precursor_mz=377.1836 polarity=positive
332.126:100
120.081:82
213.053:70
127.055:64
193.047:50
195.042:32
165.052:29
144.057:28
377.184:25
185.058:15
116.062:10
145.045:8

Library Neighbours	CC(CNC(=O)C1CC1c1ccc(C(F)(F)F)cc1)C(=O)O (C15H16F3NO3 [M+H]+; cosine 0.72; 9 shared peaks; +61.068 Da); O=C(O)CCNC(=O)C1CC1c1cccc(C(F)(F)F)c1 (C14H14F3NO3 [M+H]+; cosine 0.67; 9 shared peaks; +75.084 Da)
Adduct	[M+H]+
Candidate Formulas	C21H23F3N2O (+0.2 ppm), C19H28N4S2 (+2.1 ppm), C10H28N6O7S (+6.1 ppm), C17H28O9 (+8.0 ppm); 78 CHNOPSFCl formulas within 10 ppm
Formula	C21H23F3N2O
Fragments	332.126 C19H17F3NO+, 213.053 C11H8F3O+, 195.042 C11H6F3+, 193.047 C11H7F2O+, 165.052 C10H7F2+, 144.057 C10H8O+, 127.055 C10H7+, 120.081 C8H10N+
Smiles	CN(C)C(CNC(=O)C1CC1c1ccc(C(F)(F)F)cc1)c1ccccc1
Instrument	Bruker timsTOF Pro 2
Collision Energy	20/40/60 eV combined
Ccs	197.9
